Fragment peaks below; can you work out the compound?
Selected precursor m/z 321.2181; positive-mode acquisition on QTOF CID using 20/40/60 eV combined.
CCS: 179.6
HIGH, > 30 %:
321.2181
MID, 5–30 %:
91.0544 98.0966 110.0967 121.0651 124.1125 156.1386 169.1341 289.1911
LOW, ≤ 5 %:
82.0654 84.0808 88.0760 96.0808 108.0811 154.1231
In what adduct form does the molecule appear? [M+H]+
Formula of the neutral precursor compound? C18H28N2O3
Structural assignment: COCCN1CCC(CNC(=O)COc2cccc(C)c2)CC1
Proper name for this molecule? N-{[1-(2-methoxyethyl)piperidin-4-yl]methyl}-2-(3-methylphenoxy)acetamide
